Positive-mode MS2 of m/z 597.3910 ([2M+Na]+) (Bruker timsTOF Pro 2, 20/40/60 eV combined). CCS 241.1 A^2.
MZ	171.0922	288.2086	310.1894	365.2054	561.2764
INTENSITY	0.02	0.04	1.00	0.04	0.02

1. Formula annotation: C17H25N3O
2. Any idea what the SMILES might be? CC1CC2CCCCC2N1C(=O)NCCc1cccnc1
3. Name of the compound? 2-methyl-N-[2-(pyridin-3-yl)ethyl]-octahydro-1H-indole-1-carboxamide
